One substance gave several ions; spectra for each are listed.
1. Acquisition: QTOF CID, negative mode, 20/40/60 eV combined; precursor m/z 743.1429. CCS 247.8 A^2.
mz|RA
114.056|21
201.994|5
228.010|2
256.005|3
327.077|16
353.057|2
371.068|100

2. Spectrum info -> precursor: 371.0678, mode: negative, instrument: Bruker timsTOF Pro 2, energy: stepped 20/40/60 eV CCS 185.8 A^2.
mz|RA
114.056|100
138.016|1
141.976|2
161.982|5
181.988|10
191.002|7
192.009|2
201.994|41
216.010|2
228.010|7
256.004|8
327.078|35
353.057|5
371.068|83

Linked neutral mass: 372.0751 from 743.1429 as [2M-H]-; 372.0751 from 371.0678 as [M-H]-
1. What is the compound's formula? C16H15F3N2O3S
2. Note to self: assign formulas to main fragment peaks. from the [2M-H]- precursor, 371.068 C16H14F3N2O3S-, 201.994 C8H3F3NS-, 114.056 C5H8NO2-
3. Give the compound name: (2R)-1-{3-[5-(trifluoromethyl)-1,3-benzothiazol-2-yl]propanoyl}pyrrolidine-2-carboxylic acid
4. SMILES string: O=C(O)C1CCCN1C(=O)CCc1nc2cc(C(F)(F)F)ccc2s1
